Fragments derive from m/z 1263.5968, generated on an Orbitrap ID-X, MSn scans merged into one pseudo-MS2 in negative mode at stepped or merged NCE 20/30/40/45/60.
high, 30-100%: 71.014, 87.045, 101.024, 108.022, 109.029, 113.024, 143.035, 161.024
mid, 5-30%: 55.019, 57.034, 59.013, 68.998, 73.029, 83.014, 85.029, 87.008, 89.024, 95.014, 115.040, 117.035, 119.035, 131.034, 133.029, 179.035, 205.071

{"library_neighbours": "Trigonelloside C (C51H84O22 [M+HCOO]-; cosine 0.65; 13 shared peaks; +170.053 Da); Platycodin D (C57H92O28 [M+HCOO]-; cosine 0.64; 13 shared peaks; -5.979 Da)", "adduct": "[M-H]-", "neutral_mass": "1264.6088", "formula": "C60H96O28", "precursor_ion": "C60H95O28-", "fragments": "143.035 C6H7O4-; 113.024 C5H5O3-; 101.024 C4H5O3-; 89.024 C3H5O3-; 87.045 C4H7O2-; 85.029 C4H5O2-; 71.014 C3H3O2-; 55.019 C3H3O-", "class": "Prenol lipids / Terpene glycosides", "smiles": "CC(=O)OC1C(OC(=O)C(C)C)C2(CO)C(CC1(C)C)C1=CCC3C4(C)CCC(OC5OC(C)C(OC6OC(C(=O)O)C(O)C(OC7OC(CO)C(O)C(O)C7OC7OC(CO)C(O)C(O)C7O)C6O)C(O)C5O)C(C)(C)C4CCC3(C)C1(C)C(O)C2O"}
